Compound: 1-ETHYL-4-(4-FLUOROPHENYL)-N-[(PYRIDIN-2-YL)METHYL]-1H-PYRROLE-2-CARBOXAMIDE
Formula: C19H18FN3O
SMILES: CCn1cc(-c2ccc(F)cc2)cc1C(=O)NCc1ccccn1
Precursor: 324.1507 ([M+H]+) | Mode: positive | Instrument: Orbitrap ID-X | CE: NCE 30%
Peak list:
+++, >30% at m/z 135.0549,216.0818.
++, 5-30% at m/z 91.0538.
+, <5% at m/z 110.0596,190.1024.
